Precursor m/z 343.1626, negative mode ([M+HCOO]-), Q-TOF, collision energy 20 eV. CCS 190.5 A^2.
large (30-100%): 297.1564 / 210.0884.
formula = C13H22N4O4
smiles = CC1NC(=O)CCC1NC(=O)NCC(=O)N1CCOCC1
name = 3-(2-methyl-6-oxopiperidin-3-yl)-1-[2-(morpholin-4-yl)-2-oxoethyl]urea
